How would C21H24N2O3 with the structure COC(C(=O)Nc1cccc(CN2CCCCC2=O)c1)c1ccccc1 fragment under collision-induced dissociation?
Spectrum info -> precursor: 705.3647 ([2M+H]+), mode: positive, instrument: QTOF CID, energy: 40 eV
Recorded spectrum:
222.092 100
353.186 79
321.161 73
112.076 12
254.118 9
121.065 4
293.166 4
100.075 2
CCS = 248.8
